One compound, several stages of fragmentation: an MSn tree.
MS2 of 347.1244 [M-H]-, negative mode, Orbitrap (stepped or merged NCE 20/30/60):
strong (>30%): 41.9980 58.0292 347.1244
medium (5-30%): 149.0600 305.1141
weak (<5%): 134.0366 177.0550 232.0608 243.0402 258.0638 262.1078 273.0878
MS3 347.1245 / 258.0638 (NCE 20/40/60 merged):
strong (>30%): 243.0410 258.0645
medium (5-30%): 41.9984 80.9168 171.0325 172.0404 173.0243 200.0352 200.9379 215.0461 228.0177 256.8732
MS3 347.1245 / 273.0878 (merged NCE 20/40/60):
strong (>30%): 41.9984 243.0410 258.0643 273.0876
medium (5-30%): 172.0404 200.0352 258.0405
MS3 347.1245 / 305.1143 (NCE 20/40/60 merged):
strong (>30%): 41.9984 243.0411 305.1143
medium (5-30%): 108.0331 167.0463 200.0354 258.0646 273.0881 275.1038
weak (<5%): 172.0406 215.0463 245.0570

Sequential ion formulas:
C17H19N2O6-, minus C3H6O2 gives C14H13N2O4-
C17H19N2O6-, minus C2H2O gives C15H17N2O5-
1. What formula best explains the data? C17H20N2O6
2. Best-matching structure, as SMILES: COC(=O)C1=C(C)NC(=O)N(C(C)=O)C1c1ccc(OC)c(OC)c1
